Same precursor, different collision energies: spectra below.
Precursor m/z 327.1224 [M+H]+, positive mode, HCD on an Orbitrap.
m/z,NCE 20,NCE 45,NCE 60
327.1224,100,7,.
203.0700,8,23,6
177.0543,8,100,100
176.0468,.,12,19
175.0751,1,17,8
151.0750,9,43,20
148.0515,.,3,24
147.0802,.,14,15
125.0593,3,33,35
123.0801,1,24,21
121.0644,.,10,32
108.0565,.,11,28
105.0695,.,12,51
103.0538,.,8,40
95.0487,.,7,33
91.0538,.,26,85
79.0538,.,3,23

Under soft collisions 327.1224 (C19H19O5+) leads; under hard collisions 177.0543 (C10H9O3+) leads.
Fragments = 203.0700 C12H11O3+, 177.0543 C10H9O3+, 176.0468 C10H8O3+, 175.0751 C11H11O2+, 151.0750 C9H11O2+, 148.0515 C9H8O2+, 147.0802 C10H11O+, 125.0593 C7H9O2+
Formula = C19H18O5
Class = Phenylpropanoids and polyketides / Coumarins and derivatives
Name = 7-[2-(3-methoxyphenoxy)ethoxy]-4-methyl-2H-chromen-2-one
Smiles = COc1cccc(OCCOc2ccc3c(C)cc(=O)oc3c2)c1
